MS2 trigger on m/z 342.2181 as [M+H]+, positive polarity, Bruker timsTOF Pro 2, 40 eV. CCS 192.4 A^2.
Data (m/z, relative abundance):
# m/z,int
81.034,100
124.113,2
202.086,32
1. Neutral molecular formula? C20H27N3O2
2. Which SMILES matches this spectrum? Cc1cc(C(=O)NC2CCN3CCCCC23)c(C)n1Cc1ccco1
